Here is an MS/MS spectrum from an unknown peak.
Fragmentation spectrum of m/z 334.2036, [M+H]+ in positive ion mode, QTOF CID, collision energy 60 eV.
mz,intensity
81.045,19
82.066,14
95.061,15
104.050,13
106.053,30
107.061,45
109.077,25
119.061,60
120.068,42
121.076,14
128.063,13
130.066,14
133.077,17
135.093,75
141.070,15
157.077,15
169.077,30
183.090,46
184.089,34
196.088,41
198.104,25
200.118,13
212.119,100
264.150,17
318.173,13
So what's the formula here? C20H23N5. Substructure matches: benzene ring; piperidine; imidazole. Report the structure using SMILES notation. CCc1cc(N2CCC(c3ncc[nH]3)CC2)nnc1-c1ccccc1.
